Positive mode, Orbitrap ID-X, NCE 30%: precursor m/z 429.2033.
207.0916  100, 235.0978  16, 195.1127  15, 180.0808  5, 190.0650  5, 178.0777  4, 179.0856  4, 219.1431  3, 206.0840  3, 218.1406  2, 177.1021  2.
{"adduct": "[M+H-H2O]+", "candidate_formulas": "C24H26N6O3 (-0.1 ppm), C17H31F4N4O3P (-0.9 ppm), C14H35N6O6PS (-2.4 ppm), C19H34F4N2OS2 (+3.9 ppm); 85 CHNOPSFCl formulas within 5 ppm", "formula": "C24H26N6O3", "class": "Benzenoids > Benzene and substituted derivatives > Biphenyls and derivatives", "smiles": "CCCc1nc(C(C)(C)O)c(C(=O)O)n1Cc1ccc(-c2ccccc2-c2nn[nH]n2)cc1", "name": "Olmesartan"}
